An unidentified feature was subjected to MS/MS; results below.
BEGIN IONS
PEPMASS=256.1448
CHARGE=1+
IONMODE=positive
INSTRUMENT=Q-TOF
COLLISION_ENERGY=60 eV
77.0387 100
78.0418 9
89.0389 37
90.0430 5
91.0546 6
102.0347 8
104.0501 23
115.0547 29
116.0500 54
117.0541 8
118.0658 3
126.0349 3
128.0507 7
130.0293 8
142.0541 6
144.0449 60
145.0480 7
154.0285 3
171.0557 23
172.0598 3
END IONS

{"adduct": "[M+H]+", "formula": "C15H17N3O", "smiles": "c1[nH]nc(-c2ccccc2)c1C(=O)N(C)CC1CC1"}
